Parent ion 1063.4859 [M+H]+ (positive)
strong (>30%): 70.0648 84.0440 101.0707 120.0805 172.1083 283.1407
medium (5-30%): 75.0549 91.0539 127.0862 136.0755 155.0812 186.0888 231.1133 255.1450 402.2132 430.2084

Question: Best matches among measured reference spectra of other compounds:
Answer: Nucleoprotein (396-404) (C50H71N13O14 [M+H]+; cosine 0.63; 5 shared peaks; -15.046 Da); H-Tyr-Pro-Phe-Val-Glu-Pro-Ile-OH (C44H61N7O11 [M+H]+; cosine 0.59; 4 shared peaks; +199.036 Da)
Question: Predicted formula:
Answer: C54H66N10O13
Question: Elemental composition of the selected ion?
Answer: C54H67N10O13+
Question: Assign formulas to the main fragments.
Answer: 136.0755 C8H10NO+; 120.0805 C8H10N+; 91.0539 C7H7+; 70.0648 C4H8N+
Question: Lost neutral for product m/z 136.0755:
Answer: C46H57N9O12
Question: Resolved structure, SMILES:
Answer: CC(NC(=O)C(Cc1ccccc1)NC(=O)C(CCC(N)=O)NC(=O)CNC(=O)C1CCCN1C(=O)C(Cc1ccccc1)NC(=O)C(N)Cc1ccc(O)cc1)C(=O)NC(Cc1ccccc1)C(=O)NC(CO)C(=O)O
Question: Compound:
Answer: chemerin C-terminal peptide
Question: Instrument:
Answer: Orbitrap ID-X
Question: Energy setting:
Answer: merged NCE 20/30/60
